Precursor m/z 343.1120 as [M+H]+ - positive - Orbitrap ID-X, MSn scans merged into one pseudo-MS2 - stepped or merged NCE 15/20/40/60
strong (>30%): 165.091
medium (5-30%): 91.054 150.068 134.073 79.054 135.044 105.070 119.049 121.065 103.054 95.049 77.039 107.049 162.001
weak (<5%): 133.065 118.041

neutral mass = 342.1038
formula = C18H18N2O3S
diagnostic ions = 91.054 = benzyl/tropylium, 77.039 = phenyl
groups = amide; methoxy; benzene ring; thiazole
smiles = c1cc(OC)c(OC)cc1C(C)NC(=O)c1ccc2ncsc2c1
